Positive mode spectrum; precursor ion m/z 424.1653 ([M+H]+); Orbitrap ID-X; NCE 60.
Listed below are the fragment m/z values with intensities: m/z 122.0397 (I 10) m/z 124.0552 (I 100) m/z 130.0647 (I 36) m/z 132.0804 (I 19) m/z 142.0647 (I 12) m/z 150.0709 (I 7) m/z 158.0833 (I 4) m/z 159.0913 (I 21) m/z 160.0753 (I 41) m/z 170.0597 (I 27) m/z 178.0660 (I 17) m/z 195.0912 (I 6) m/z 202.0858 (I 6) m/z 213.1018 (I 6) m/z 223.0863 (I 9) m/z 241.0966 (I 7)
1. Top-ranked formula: C23H22FN3O4
2. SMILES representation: c1ccc2[nH]cc(CC(NC(=O)C3CC(=O)N(c4ccccc4F)C3)C(=O)OC)c2c1
3. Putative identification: EiM08-09419
